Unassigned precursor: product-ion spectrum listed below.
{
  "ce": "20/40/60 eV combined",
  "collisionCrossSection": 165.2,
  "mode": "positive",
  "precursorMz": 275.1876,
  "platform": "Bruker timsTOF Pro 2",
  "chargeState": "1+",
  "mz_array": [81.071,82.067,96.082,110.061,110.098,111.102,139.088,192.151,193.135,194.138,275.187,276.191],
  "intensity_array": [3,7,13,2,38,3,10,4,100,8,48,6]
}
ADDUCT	[M+H]+
NEUTRAL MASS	274.1794
PRECURSOR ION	C15H23N4O+
FRAGMENTS	193.135 C11H17N2O+; 192.151 C11H18N3+; 139.088 C7H11N2O+; 110.098 C7H12N+; 96.082 C6H10N+; 82.067 C5H8N+; 81.071 C6H9+
FORMULA	C15H22N4O
RDBE	7
GROUPS	tertiary amine, piperidine, pyrazole
SMILES	C1CCCC(Cn2cc(C)cn2)N1Cc1cc(C)on1
